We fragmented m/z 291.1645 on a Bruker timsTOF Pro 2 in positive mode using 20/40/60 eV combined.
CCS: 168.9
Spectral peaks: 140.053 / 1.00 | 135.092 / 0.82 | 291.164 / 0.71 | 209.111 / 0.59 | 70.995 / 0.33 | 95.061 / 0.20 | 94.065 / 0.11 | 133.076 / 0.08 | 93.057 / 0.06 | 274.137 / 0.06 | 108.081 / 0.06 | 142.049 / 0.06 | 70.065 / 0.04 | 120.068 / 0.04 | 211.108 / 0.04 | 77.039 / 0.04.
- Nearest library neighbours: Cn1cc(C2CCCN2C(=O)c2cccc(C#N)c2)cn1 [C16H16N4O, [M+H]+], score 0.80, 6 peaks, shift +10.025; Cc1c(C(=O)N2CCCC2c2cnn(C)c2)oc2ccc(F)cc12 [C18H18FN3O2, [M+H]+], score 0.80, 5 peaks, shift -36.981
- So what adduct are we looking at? [M+H]+
- Molecular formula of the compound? C15H22N4S
- What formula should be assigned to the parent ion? C15H23N4S+
- Key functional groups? tertiary amine; pyrrolidine; pyrazole; thiazole
- Structure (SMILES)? CC(C)c1nc(CN2CCCC2c2cnn(C)c2)cs1
